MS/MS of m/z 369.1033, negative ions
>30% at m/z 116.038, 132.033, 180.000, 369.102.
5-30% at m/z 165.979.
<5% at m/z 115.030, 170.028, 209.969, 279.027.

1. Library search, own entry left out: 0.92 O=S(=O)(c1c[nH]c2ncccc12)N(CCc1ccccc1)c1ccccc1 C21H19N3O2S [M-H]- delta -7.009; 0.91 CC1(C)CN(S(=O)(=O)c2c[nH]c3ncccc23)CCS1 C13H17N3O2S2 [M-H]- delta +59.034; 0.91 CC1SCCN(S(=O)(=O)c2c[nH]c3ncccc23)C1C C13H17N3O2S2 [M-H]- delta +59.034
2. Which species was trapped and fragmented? [M-H]-
3. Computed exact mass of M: 370.1100
4. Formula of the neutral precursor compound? C18H18N4O3S
5. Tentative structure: O=C(c1ccccc1)N1CCN(S(=O)(=O)c2c[nH]c3ncccc23)CC1
6. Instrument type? Bruker timsTOF Pro 2
7. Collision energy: 40 eV
8. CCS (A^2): 186.5
